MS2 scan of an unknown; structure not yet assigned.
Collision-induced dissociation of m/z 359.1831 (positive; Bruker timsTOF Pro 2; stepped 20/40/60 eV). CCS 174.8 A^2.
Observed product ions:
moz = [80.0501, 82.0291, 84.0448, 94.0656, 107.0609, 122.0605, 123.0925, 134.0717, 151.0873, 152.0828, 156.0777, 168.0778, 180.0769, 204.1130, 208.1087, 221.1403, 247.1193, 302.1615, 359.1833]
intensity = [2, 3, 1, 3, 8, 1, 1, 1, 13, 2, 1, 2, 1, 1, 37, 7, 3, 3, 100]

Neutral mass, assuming [M+H]+: 359.1831 - 1.0073 = 358.1758 Da.
formula_candidates=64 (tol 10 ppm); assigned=C17H22N6O3; error=+1.4 ppm; rdbe=10
Assigned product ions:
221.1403 C11H17N4O+, loss of C6H6N2O2
208.1087 C10H14N3O2+, loss of C7H9N3O
151.0873 C8H11N2O+, loss of C9H12N4O2
107.0609 C6H7N2+, loss of C11H16N4O3
94.0656 C6H8N+, loss of C11H15N5O3
82.0291 C4H4NO+, loss of C13H19N5O2
These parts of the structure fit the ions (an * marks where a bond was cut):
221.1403 *N1CCC(NC(=O)C2(n3cccn3)CC2)C1
208.1087 *C1CCN(c2cc(=O)n(C)c(=O)n2C)C1
151.0873 *N1CCC(NC(=O)C2(*)CC2)C1
107.0609 *C1(n2cccn2)CC1
It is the C17H22N6O3 compound drawn as N(C(=O)C1(n2cccn2)CC1)C1CCN(c2cc(=O)n(C)c(=O)n2C)C1.
